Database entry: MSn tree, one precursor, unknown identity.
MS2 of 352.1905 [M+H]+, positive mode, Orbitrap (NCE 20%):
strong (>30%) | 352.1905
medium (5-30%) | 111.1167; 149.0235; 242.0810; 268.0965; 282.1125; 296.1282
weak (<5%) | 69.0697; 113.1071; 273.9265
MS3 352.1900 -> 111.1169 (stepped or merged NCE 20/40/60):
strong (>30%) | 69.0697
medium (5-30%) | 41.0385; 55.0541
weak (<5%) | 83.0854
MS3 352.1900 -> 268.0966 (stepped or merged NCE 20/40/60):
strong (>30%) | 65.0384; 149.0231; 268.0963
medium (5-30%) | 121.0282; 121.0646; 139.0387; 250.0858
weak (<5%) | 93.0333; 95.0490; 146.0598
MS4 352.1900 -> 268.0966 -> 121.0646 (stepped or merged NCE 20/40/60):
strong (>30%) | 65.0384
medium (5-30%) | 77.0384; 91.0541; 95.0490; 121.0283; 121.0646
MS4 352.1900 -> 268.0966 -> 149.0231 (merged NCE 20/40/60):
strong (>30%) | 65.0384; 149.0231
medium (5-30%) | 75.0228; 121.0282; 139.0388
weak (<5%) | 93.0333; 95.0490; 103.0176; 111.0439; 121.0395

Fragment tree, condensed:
C22H26NO3+ -(C14H11NO3)-> C8H15+
C22H26NO3+ -(C6H12)-> C16H14NO3+ -(C8H9N)-> C8H5O3+
Neutral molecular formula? C22H25NO3. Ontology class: Tetralins. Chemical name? Tamibarotene. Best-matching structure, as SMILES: CC1(C)CCC(C)(C)c2cc(NC(=O)c3ccc(C(=O)O)cc3)ccc21.
